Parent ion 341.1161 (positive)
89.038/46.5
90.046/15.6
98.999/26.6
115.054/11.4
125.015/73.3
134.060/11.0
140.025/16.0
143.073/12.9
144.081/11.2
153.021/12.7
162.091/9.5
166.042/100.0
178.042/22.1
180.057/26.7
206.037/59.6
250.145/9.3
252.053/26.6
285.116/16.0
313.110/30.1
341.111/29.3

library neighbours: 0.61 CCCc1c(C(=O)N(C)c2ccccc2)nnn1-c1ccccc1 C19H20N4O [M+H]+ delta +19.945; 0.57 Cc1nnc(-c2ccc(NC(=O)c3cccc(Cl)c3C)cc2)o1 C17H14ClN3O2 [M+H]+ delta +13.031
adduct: [M+H]+
neutral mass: 340.1091
formula: C18H17ClN4O
fragments: 134.060 C8H8NO+; 125.015 C7H6Cl+; 90.046 C7H6+; 89.038 C7H5+
diagnostic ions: 125.015 = chlorobenzyl
smiles: Cc1cccc(NC(=O)c2nnn(-c3cc(C)ccc3Cl)c2C)c1
instrument: Orbitrap ID-X, MSn scans merged into one pseudo-MS2
collision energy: merged NCE 20/30/40/60
